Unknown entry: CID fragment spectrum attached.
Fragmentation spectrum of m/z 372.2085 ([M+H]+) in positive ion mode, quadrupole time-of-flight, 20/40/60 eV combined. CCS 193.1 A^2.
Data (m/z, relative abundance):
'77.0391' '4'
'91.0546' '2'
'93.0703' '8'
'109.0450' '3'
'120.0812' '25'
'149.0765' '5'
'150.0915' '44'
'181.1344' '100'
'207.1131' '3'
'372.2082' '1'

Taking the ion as [M+H]+, the neutral mass is 372.2085 - 1.0073 = 371.2012 Da.
Formula: C21H26FN3O2, +0.9 ppm, RDBE 10 (one of 51 candidates at 10 ppm).
Main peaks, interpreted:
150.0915 C9H12NO+, loss of C12H15FN2O
149.0765 C10H10F+, loss of C11H17N3O2
120.0812 C8H10N+, loss of C13H17FN2O2
109.0450 C7H6F+, loss of C14H21N3O2; fluorobenzyl
77.0391 C6H5+, loss of C15H22FN3O2; phenyl
Substructure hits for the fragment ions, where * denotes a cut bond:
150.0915 *Cc1ncc(C)c(OC)c1C
149.0765 *C1CCCc2ccc(F)cc21
120.0812 *Cc1ncc(C)c(*)c1C
109.0450 *Cc1ccc(F)cc1*
Taken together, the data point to O(C)c1c(C)cnc(CN(C)C(=O)NC2CCCc3ccc(F)cc32)c1C (C21H26FN3O2).
